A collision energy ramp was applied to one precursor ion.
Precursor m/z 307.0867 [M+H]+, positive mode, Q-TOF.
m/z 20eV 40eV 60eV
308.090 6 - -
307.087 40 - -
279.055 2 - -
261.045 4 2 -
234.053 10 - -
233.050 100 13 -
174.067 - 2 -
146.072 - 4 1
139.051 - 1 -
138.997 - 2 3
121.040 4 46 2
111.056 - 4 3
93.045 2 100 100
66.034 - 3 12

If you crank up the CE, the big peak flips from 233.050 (C10H9N4OS+) to 93.045 (C5H5N2+).
formula: C13H14N4O3S
smiles: O=C(Cc1csc(NC(=O)c2cnc(C)cn2)n1)OCC
